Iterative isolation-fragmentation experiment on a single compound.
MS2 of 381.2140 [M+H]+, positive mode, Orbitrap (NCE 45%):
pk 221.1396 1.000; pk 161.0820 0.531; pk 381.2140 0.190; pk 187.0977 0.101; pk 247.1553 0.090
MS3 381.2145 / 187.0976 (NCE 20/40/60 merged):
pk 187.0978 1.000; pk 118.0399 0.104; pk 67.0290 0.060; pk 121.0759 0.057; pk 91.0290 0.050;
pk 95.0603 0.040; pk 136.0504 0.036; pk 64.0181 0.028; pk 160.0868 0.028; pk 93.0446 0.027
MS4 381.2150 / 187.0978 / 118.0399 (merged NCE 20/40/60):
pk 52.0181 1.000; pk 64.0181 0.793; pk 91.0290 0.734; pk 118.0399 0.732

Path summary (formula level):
C19H25N8O+, minus C9H14N4O gives C10H11N4+, minus C4H7N gives C6H4N3+
Q: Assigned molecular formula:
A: C19H24N8O
Q: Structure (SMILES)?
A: Cc1cc(N2CCOCC2)nc(N2CCN(c3ccn4nccc4n3)CC2)n1
